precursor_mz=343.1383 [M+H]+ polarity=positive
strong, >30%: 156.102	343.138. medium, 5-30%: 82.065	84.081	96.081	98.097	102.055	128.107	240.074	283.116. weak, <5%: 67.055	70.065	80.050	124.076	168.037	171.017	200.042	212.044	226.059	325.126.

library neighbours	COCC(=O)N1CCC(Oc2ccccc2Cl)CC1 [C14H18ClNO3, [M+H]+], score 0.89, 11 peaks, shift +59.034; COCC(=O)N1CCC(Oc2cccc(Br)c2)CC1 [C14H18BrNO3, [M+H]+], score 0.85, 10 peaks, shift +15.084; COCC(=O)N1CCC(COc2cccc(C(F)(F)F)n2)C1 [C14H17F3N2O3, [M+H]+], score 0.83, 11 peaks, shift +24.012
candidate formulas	C15H17F3N4O2 (+1.9 ppm), C12H18N6O6 (+6.6 ppm), C11H24Cl2N6O2 (-8.1 ppm); 69 CHNOPSFCl formulas within 10 ppm
formula	C15H17F3N4O2
smiles	COCC(=O)N1CCC(Nc2nc(C(F)(F)F)ccc2C#N)CC1
instrument	Bruker timsTOF Pro 2
collision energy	stepped 20/40/60 eV
ccs	177.5
